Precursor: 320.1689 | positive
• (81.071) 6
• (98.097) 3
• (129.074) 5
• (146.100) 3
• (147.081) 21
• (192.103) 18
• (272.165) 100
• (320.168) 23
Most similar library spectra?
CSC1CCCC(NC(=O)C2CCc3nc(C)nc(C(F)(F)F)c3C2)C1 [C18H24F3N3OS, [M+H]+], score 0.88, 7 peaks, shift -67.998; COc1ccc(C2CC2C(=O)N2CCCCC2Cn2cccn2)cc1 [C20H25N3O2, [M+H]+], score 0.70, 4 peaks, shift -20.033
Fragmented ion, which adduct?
[M+H]+
Formula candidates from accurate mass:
C18H25NO2S (+3.2 ppm), C15H24ClF2N3 (-3.3 ppm), C13H25F4NOS (+7.3 ppm); 24 CHNOPSFCl formulas within 10 ppm
MolecularFormula:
C18H25NO2S
For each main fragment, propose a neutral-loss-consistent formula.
272.165 C17H22NO2+; 192.103 C11H14NO2+; 147.081 C10H11O+
Enter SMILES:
CSC1CCCC(NC(=O)C2Cc3cc(C)c(C)cc3O2)C1
Give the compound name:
5,6-dimethyl-N-[3-(methylsulfanyl)cyclohexyl]-2,3-dihydro-1-benzofuran-2-carboxamide
Which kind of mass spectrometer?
Bruker timsTOF Pro 2
Energy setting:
20 eV
CCS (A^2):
181.2
